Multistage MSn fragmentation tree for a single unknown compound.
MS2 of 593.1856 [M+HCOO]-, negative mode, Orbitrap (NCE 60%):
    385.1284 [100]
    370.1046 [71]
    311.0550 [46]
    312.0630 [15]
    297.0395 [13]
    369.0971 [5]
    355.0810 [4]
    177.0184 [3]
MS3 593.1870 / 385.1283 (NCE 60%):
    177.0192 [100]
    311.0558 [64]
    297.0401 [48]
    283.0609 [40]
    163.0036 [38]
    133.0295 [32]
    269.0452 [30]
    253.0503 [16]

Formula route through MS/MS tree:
C28H33O14-, minus C7H12O7 gives C21H21O7-
Neutral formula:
C27H32O12
Likely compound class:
Flavonoids
Deduced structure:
COc1ccc(-c2oc3c(CCC(C)(C)O)c(OC4OC(CO)C(O)C(O)C4O)cc(O)c3c(=O)c2O)cc1
Compound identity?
Maohuoside A
